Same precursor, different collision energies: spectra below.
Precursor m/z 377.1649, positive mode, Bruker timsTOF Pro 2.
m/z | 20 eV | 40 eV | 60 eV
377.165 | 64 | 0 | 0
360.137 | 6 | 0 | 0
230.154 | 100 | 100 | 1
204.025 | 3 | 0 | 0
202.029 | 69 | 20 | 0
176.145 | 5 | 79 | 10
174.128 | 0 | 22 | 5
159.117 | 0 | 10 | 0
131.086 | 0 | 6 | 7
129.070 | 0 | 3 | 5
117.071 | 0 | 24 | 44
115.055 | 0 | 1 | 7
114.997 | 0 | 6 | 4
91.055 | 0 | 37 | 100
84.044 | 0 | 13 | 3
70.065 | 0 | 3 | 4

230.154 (C15H20NO+) dominates at low energy and 91.055 (C7H7+) at high energy.
Precursor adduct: [M+H]+
Based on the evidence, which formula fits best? C18H24N4O3S
Output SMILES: NS(=O)(=O)c1cnn(CCC(=O)N2CCCC2CCc2ccccc2)c1
